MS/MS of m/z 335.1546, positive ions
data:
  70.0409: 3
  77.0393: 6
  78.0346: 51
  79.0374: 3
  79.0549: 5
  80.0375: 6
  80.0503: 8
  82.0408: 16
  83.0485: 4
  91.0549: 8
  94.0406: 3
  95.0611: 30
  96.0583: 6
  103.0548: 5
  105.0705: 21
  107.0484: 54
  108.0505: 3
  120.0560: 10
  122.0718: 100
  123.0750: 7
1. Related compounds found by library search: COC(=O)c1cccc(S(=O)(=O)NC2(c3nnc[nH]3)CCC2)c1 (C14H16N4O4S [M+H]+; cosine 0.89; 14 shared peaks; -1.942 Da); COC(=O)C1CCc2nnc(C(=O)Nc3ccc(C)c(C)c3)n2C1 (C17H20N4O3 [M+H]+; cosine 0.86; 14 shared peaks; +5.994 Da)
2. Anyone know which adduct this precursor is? [M+H]+
3. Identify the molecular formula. C16H22N4O2S
4. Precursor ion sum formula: C16H23N4O2S+
5. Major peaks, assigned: 122.0718 C6H8N3+, 105.0705 C8H9+, 82.0408 C3H4N3+
6. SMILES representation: CCc1ccc(S(=O)(=O)NC2(c3nnc[nH]3)CCC2)cc1CC
7. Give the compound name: 3,4-diethyl-N-[1-(4H-1,2,4-triazol-3-yl)cyclobutyl]benzene-1-sulfonamide
8. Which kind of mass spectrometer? Bruker timsTOF Pro 2
9. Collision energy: 60 eV
10. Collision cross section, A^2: 184.3
